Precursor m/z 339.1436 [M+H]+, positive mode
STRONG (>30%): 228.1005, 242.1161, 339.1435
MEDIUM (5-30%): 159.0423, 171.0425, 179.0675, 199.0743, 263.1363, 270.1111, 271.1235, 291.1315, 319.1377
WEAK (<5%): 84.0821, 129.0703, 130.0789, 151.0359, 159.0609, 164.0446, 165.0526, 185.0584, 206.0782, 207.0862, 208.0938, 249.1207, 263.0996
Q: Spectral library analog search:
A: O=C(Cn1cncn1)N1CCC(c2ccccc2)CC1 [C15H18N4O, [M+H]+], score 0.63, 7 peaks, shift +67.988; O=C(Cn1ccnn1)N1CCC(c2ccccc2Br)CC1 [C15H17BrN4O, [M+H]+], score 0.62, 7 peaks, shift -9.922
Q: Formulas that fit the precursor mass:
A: C16H17F3N4O (+2.6 ppm), C10H22N6O5S (-2.7 ppm), C13H24ClFN4OS (+5.9 ppm), C13H18N6O5 (+7.3 ppm); 56 CHNOPSFCl formulas within 10 ppm
Q: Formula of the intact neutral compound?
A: C16H17F3N4O
Q: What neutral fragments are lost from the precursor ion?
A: FH (hydrogen fluoride) to 319.1377
Q: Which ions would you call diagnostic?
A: 84.0821 = tetrahydropyridinium (piperidine type)
Q: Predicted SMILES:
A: O=C(Cn1ccnn1)N1CCC(c2ccc(C(F)(F)F)cc2)CC1
Q: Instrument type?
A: Bruker timsTOF Pro 2
Q: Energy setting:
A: stepped 20/40/60 eV
Q: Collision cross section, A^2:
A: 186.6
